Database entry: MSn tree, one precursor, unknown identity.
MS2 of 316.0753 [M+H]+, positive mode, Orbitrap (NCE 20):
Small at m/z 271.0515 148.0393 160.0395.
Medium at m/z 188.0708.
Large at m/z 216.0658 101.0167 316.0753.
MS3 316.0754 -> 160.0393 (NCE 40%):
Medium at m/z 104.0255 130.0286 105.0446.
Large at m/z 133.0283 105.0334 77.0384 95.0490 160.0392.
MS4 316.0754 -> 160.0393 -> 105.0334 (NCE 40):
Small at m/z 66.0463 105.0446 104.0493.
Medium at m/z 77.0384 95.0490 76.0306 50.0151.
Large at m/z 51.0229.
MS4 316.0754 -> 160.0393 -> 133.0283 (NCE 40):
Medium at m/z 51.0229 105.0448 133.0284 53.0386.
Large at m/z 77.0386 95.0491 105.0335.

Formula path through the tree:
C15H14N3O3S+ -(C6H8N2OS)-> C9H6NO2+ -(C2HNO)-> C7H5O+
C15H14N3O3S+ -(C6H8N2OS)-> C9H6NO2+ -(CHN)-> C8H5O2+
Question: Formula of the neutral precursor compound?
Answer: C15H13N3O3S
Question: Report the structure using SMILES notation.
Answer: O=C(CCCN1C(=O)c2ccccc2C1=O)Nc1nccs1
Question: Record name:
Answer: 4-(1,3-dioxo-2,3-dihydro-1H-isoindol-2-yl)-N-(1,3-thiazol-2-yl)butanamide
